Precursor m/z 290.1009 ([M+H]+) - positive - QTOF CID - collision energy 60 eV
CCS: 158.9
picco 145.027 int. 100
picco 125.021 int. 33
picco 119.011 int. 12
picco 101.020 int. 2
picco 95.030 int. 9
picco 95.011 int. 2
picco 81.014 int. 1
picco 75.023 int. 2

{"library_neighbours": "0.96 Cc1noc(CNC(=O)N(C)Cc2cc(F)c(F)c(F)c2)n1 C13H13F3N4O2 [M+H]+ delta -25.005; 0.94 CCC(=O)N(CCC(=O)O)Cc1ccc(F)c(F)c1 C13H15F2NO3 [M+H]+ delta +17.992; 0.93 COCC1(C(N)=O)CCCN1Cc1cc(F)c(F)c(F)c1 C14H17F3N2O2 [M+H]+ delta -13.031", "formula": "C13H14F3NO3", "fragments": "145.027 C7H4F3+", "smiles": "COC(=O)C1CC(O)CN1Cc1cc(F)c(F)c(F)c1"}
